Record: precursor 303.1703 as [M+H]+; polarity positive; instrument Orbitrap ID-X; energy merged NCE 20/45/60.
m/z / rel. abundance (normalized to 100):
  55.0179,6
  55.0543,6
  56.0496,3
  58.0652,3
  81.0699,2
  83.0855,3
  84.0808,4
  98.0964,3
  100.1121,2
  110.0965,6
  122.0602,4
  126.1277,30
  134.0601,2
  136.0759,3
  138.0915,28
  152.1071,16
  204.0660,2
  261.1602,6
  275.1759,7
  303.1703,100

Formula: C17H22N2O3
Smiles: COc1ccc(N2C(=O)CC(N3CCC(C)CC3)C2=O)cc1
